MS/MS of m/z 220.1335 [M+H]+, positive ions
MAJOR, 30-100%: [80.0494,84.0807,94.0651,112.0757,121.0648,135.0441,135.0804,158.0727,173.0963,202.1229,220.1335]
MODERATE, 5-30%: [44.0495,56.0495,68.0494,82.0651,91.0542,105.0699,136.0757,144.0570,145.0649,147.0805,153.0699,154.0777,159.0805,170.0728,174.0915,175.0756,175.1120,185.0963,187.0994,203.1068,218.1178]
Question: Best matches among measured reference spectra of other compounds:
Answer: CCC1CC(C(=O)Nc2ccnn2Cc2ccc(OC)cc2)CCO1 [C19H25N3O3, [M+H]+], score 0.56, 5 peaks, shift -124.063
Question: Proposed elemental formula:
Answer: C13H17NO2
Question: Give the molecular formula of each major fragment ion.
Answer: 202.1229 C13H16NO+; 135.0441 C8H7O2+; 80.0494 C5H6N+
Question: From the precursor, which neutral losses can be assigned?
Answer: H2O (water) to 202.1229
Question: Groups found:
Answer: ketone; methoxy; secondary amine; benzene ring; piperidine
Question: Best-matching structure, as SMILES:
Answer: c1cc(C(=O)C2CCNCC2)ccc1OC
Question: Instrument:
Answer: Orbitrap ID-X
Question: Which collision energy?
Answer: NCE 45%
